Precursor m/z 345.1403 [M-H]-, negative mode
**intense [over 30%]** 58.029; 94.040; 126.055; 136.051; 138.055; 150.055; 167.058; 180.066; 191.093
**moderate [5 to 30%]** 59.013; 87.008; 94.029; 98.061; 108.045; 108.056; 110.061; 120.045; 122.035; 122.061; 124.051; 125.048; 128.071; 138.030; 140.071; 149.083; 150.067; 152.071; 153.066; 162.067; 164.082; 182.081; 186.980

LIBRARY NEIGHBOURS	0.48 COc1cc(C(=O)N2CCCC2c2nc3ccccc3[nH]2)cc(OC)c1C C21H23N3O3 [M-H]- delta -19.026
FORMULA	C13H22N4O7
CLASS	Carboxylic acid derivatives
SMILES	COC(C(O)CO)C1OC(C(=O)O)=CC(N=C(N)N)C1NC(C)=O
NAME	Laninamivir
INSTRUMENT	Orbitrap ID-X
COLLISION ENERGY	NCE 30
